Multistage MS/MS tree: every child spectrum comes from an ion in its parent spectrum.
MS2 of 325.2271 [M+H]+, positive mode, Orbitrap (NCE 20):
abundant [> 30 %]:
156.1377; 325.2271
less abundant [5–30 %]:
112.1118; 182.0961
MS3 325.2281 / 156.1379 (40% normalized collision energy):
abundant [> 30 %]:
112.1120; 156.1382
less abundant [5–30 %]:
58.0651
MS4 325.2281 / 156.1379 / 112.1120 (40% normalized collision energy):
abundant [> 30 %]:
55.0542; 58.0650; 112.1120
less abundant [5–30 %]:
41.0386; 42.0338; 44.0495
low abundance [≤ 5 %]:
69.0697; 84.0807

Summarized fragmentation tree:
C21H29N2O+, minus C12H11N gives C9H18NO+, minus C2H4O gives C7H14N+
What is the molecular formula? C21H28N2O. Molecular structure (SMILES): c1(N(CC(O)CN2CCCCCC2)c2ccccc2)ccccc1.
